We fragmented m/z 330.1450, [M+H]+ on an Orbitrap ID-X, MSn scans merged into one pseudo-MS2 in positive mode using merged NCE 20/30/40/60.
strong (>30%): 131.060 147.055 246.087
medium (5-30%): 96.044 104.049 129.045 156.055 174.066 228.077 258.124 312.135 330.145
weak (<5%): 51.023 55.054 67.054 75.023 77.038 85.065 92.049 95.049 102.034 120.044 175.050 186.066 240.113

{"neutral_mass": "329.1376", "precursor_ion": "C17H20N3O4+", "fragments": "312.135 C17H18N3O3+; 258.124 C14H16N3O2+; 246.087 C12H12N3O3+; 228.077 C12H10N3O2+; 174.066 C9H8N3O+; 156.055 C9H6N3+; 131.060 C8H7N2+; 129.045 C8H5N2+", "neutral_losses": "H2O (water) to 312.135", "formula": "C17H19N3O4", "rdbe": "10", "groups": "carboxylic acid, amide, pyridine", "smiles": "O=C(O)CCN(C(=O)c1nccc2cccnc12)C1CCOCC1"}
